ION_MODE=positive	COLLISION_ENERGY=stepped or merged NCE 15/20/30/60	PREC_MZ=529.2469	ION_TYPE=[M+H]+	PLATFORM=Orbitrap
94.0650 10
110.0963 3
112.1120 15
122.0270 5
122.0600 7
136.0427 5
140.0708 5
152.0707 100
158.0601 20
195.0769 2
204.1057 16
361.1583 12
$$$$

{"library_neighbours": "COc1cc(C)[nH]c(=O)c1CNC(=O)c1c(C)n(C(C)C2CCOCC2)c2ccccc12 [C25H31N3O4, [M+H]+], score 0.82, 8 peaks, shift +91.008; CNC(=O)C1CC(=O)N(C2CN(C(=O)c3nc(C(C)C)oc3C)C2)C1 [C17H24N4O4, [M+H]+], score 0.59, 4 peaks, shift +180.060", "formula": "C27H36N4O5S", "fragments": "361.1583 C19H25N2O3S+, 204.1057 C9H18NO2S+, 158.0601 C10H8NO+, 152.0707 C8H10NO2+, 112.1120 C7H14N+", "class": "Indolecarboxylic acids and derivatives", "groups": "amide; methoxy; sulfonamide; benzene ring; pyridine; indole; piperidine", "smiles": "CCS(=O)(=O)N1CCC(C(C)n2c(C)c(C(=O)NCc3c(OC)cc(C)[nH]c3=O)c3ccccc32)CC1"}
